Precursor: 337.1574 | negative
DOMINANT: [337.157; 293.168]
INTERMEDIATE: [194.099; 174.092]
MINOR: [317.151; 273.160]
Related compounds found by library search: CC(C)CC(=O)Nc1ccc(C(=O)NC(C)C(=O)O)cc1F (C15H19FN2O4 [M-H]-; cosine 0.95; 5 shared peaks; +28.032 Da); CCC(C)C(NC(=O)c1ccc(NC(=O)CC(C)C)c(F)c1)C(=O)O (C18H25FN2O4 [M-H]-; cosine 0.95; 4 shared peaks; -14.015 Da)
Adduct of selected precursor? [M-H]-
Which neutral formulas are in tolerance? C17H23FN2O4 (+1.5 ppm), C16H28ClFO4 (-4.0 ppm), C12H23F5N2O3 (+5.3 ppm), C14H23N6O2P (+7.9 ppm), C13H19FN8O2 (+9.4 ppm); 43 CHNOPSFCl formulas within 10 ppm
Deduce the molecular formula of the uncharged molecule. C17H23FN2O4
What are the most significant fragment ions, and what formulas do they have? 293.168 C16H22FN2O2-, 273.160 C16H21N2O2-, 194.099 C11H13FNO-, 174.092 C11H12NO-
functional_groups: carboxylic acid, amide, benzene ring, aryl fluoride
What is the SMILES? C(C)(C)C(NC(=O)c1ccc(NC(=O)CC(C)C)c(F)c1)C(=O)O
MS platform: Bruker timsTOF Pro 2
CE: 20 eV
Collision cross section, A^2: 193.8
